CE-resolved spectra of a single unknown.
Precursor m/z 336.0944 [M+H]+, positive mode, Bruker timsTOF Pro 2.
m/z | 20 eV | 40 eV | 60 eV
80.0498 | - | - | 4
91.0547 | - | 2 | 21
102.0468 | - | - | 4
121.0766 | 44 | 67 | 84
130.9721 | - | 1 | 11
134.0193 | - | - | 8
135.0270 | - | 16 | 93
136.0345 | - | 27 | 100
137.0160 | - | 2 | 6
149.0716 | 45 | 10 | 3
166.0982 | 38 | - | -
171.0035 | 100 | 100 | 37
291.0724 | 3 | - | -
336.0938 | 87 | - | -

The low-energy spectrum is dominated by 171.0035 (C8H8ClS+), the high-energy spectrum by 136.0345 (C8H8S+).
FORMULA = C16H18ClN3OS
SMILES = Cc1nccc(CCC(=O)NC2CCCc3sc(Cl)cc32)n1
